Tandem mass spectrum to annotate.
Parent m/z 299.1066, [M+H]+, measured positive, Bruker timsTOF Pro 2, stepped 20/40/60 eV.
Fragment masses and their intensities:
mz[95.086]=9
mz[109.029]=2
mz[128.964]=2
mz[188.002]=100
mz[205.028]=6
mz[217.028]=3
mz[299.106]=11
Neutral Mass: 298.0987
Precursor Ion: C13H19N2O4S+
Fragments: 205.028 C6H9N2O4S+, 188.002 C6H6NO4S+, 95.086 C7H11+
Formula: C13H18N2O4S
Rdbe: 6
Groups: amide, sulfonamide, furan
Smiles: c1(S(N)(=O)=O)cc(C(=O)NCC2CC=CCC2)c(C)o1
Name: N-[(cyclohex-3-en-1-yl)methyl]-2-methyl-5-sulfamoylfuran-3-carboxamide
